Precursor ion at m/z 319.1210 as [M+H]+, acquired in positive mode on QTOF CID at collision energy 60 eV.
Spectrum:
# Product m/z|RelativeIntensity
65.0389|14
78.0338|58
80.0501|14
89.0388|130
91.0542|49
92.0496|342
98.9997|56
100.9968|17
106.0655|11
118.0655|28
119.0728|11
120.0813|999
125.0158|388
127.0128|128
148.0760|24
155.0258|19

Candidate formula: C17H19ClN2O2. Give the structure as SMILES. COc1cccc(Cl)c1CNC(=O)CCCc1ccccn1.
